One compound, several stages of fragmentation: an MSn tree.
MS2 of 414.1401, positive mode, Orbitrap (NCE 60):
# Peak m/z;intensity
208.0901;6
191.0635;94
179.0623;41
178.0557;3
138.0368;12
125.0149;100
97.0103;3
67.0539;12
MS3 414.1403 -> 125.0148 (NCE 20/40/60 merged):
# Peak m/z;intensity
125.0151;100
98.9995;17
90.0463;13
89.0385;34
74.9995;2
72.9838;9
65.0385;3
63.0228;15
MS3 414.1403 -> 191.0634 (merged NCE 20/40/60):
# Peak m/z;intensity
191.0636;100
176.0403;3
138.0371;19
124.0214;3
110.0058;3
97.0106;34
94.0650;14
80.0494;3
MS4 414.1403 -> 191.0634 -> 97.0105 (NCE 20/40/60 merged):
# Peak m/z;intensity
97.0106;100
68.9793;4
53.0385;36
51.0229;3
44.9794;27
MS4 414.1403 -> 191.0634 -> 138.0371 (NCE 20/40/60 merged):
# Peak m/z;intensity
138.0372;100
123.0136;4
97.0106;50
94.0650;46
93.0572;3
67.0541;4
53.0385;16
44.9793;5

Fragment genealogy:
C22H25ClN3OS+ -(C15H19N3OS)-> C7H6Cl+
C22H25ClN3OS+ -(C12H14ClNO)-> C10H11N2S+ -(C3H3N)-> C7H8NS+
adduct	[M+H]+
formula	C22H24ClN3OS
smiles	Cn1cc(-c2cccs2)nc1CCNC(=O)C1(c2ccc(Cl)cc2)CCCC1
